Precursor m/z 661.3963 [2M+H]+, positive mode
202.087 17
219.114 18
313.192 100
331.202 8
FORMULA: C19H26N2O3
FRAGMENTS: 313.192 C19H25N2O2+; 219.114 C12H15N2O2+; 202.087 C12H12NO2+
SMILES: O=C(NCC1(O)CCCCC1)c1cccc(CN2CCCC2=O)c1
INSTRUMENT: Bruker timsTOF Pro 2
COLLISION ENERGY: 40 eV
CCS: 244.7
